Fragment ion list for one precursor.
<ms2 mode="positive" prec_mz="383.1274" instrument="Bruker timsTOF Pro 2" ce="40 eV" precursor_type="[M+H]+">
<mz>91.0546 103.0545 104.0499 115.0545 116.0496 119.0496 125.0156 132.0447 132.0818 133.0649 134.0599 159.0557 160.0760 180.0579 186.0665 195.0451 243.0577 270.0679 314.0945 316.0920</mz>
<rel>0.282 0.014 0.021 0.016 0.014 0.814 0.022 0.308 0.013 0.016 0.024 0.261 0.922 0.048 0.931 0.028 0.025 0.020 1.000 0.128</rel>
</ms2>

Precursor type [M+H]+; M(neutral) = 383.1274 - 1.0073 = 382.1201 Da.
Taking C20H19ClN4O2 from the 149 candidates at 10 ppm (+1.2 ppm error, RDBE 13).
The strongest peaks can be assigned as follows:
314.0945 C18H17ClNO2+, loss of C2H3N3
186.0665 C10H8N3O+, loss of C10H12ClNO
180.0579 C10H11ClN+, loss of C10H9N3O2
160.0760 C10H10NO+, loss of C10H10ClN3O
132.0447 C8H6NO+, loss of C12H14ClN3O
119.0496 C8H7O+, loss of C12H13ClN4O
91.0546 C7H7+, loss of C13H13ClN4O2; benzyl/tropylium
Fragments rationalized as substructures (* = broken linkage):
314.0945 *Cc1ccccc1C(=O)N1CCOC(c2cccc(Cl)c2)C1
186.0665 *C(=O)c1ccccc1Cn1cncn1
160.0760 *c1cccc(C2CN(*)CCO2)c1
119.0496 *Cc1ccccc1C(*)=O
Final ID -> O=C(c1ccccc1Cn1cncn1)N1CCOC(c2cccc(Cl)c2)C1 | C20H19ClN4O2
